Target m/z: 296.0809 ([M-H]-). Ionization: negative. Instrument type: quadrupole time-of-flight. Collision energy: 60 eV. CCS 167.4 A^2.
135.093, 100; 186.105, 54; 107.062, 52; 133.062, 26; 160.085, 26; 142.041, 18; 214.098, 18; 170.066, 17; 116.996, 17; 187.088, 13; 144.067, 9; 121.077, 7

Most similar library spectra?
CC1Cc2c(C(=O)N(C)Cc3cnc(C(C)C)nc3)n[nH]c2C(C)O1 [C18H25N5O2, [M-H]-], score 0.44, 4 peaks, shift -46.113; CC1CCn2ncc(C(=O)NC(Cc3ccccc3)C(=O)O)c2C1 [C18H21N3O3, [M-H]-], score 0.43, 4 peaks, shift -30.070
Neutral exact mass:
297.0880
Candidate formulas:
C13H16ClN3O3 (+0.5 ppm), C9H17F2N5S2 (-3.9 ppm), C11H13ClFN7 (-7.8 ppm); 35 CHNOPSFCl formulas within 10 ppm
Formula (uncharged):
C13H16ClN3O3
Which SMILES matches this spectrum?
CC(C)c1ncc(Cl)c(C(=O)N2CCCC2C(=O)O)n1
